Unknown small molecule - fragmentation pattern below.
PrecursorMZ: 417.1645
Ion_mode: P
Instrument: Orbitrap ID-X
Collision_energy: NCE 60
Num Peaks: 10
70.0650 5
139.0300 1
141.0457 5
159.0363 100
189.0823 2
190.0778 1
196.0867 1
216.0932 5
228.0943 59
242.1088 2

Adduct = [M+H]+
Neutral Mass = 416.1572
Precursor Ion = C20H20F3N6O+
Fragments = 228.0943 C10H12F2N3O+; 216.0932 C12H11FN3+; 159.0363 C6H5F2N2O+
Formula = C20H19F3N6O
Rdbe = 13
Groups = amide, aniline nitrogen, benzene ring, piperazine, pyrazole, pyrimidine, aryl fluoride
Smiles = Cn1cc(C(=O)N2CCN(c3ncnc(-c4ccccc4)c3F)CC2)c(C(F)F)n1
